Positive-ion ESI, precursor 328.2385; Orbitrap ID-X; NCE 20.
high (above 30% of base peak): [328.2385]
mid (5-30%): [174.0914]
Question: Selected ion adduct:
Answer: [M+H]+
Question: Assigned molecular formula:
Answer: C20H29N3O
Question: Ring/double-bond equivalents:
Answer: 8
Question: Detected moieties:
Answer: amide, secondary amine, aniline nitrogen, benzene ring, piperidine, pyrrolidine
Question: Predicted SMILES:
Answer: N1CCC(C2CCCN(C(=O)c3cccc(N4CCCC4)c3)C2)C1
